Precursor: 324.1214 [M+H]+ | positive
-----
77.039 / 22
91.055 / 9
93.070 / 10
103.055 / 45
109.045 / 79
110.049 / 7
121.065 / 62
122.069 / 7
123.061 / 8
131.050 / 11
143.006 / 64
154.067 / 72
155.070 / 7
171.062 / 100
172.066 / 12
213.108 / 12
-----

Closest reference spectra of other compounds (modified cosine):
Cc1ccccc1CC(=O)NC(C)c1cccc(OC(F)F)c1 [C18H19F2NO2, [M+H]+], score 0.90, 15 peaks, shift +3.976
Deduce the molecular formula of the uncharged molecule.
C17H16F3NO2
IHD?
9
What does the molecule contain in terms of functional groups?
amide; benzene ring; aryl fluoride
What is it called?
N-{1-[3-(difluoromethoxy)phenyl]ethyl}-2-(3-fluorophenyl)acetamide
What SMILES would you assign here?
CC(NC(=O)Cc1cccc(F)c1)c1cccc(OC(F)F)c1
Instrument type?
Bruker timsTOF Pro 2
CE:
stepped 20/40/60 eV
CCS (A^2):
171.8
